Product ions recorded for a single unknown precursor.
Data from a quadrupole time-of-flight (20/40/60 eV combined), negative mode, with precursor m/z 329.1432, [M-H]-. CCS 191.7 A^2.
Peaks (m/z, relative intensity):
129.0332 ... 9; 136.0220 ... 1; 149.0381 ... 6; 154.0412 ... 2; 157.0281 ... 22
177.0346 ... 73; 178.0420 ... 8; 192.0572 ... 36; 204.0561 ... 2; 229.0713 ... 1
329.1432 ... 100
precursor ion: C17H18FN4O2-
fragments: 192.0572 C12H6N3-; 178.0420 C8H5FN3O-
formula: C17H19FN4O2
name: 1-[(8-fluoro-7-methoxyquinazolin-4-yl)amino]-octahydroindolizin-3-one
smiles: COc1ccc2c(NC3CC(=O)N4CCCCC34)ncnc2c1F
